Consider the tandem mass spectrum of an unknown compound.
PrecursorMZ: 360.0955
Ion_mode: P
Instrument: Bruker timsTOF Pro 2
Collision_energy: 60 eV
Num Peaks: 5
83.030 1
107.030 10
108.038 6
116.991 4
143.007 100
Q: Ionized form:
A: [M+H]+
Q: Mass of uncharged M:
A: 359.0871
Q: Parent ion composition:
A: C15H20ClFN3O2S+
Q: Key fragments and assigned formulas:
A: 108.038 C7H5F+; 107.030 C7H4F+
Q: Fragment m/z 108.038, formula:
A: C7H5F+
Q: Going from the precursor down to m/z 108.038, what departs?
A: C8H15ClN3O2S
Q: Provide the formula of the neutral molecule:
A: C15H19ClFN3O2S
Q: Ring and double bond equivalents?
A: 7
Q: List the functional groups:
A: tertiary amine, nitrile, sulfonamide, benzene ring, piperazine, aryl fluoride, aryl chloride
Q: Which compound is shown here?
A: 4-({4-[(2-chloro-4-fluorophenyl)methyl]piperazin-1-yl}sulfonyl)butanenitrile
Q: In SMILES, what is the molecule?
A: N#CCCCS(=O)(=O)N1CCN(Cc2ccc(F)cc2Cl)CC1
